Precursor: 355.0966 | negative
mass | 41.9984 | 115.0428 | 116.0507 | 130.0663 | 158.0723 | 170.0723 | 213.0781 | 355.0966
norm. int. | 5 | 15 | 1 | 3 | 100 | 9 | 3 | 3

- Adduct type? [M-H]-
- Enter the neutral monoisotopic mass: 356.1040
- Possible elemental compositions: C18H17ClN4O2 (-0.4 ppm), C13H22FO8P (+0.7 ppm), C10H19Cl2FN8O (-1.2 ppm), C12H22Cl2F4N2O (-1.8 ppm), C21H15F3O2 (+4.1 ppm); 53 CHNOPSFCl formulas within 5 ppm
- Formula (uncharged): C18H17ClN4O2
- Composition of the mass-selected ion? C18H16ClN4O2-
- What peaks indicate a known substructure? 41.9984 = cyanate
- Contained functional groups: amide; methoxy; benzene ring; aryl chloride
- Which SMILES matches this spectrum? C(Cc1nc(-c2ccccc2)n[nH]1)NC(=O)c1cc(Cl)cc(OC)c1
- Instrument: Orbitrap ID-X, MSn scans merged into one pseudo-MS2
- Collision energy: NCE 20/40/45/60 merged
